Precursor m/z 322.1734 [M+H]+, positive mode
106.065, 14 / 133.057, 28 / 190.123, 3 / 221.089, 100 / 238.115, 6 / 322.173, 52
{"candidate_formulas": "C12H27N5OS2 (+1.3 ppm), C9H23ClF3N7 (+1.8 ppm), C17H21F2N3O (+2.7 ppm), C14H28ClN3OS (+6.1 ppm), C20H20FN3 (+6.2 ppm); 25 CHNOPSFCl formulas within 10 ppm", "formula": "C17H21F2N3O", "precursor_ion": "C17H22F2N3O+", "smiles": "CCCCC(=O)NC(Cc1nccn1C(F)F)c1ccccc1", "name": "N-{2-[1-(difluoromethyl)-1H-imidazol-2-yl]-1-phenylethyl}pentanamide", "instrument": "Bruker timsTOF Pro 2", "collision_energy": "20 eV", "ccs": "177.6"}
